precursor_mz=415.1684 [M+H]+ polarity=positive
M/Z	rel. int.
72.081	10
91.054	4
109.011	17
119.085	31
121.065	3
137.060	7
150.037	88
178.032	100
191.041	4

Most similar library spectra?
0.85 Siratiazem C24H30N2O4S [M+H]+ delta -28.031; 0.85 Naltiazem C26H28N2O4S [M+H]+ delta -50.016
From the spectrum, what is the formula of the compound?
C22H26N2O4S
Marker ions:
91.054 = benzyl/tropylium
Likely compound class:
Benzothiazepines
Connectivity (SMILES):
COc1ccc(C2Sc3ccccc3N(CCN(C)C)C(=O)C2OC(C)=O)cc1
Name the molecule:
diltiazem
Which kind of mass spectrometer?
Orbitrap ID-X
CE:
NCE 60
